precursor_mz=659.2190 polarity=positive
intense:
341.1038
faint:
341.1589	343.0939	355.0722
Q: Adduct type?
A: [2M+Na]+
Q: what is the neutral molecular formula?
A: C15H18N4O2S
Q: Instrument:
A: Bruker timsTOF Pro 2
Q: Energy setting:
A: 40 eV
Q: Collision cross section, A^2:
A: 238.3
